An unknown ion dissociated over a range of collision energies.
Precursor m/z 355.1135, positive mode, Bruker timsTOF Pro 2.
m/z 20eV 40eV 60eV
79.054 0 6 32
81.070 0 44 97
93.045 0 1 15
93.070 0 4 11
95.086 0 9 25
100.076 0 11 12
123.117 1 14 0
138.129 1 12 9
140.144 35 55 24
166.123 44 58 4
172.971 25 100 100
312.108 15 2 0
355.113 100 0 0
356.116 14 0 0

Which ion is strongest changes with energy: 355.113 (C15H24BrN4O+) at the low end, 172.971 (C5H6BrN2+) at the high end.
1. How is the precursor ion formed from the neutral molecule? [M+H]+
2. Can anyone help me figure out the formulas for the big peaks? 172.971 C5H6BrN2+; 166.123 C10H16NO+; 140.144 C9H18N+; 138.129 C9H16N+; 123.117 C9H15+; 100.076 C5H10NO+; 95.086 C7H11+; 93.070 C7H9+
3. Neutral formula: C15H23BrN4O
4. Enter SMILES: Cn1cc(Br)c(CNC(=O)N2CCC(C3CCCC3)C2)n1
